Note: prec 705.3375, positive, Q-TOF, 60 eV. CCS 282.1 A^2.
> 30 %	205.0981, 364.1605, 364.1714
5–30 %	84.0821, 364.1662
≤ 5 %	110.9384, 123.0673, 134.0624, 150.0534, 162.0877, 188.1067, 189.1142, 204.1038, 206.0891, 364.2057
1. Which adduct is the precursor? [2M+Na]+
2. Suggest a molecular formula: C19H23N3O3
3. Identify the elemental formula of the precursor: C38H46N6NaO6+
4. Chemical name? 1-(5-cyclopropyl-1,2-oxazole-3-carbonyl)-N-(3-methoxyphenyl)piperidin-4-amine
5. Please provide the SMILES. COc1cccc(NC2CCN(C(=O)c3cc(C4CC4)on3)CC2)c1
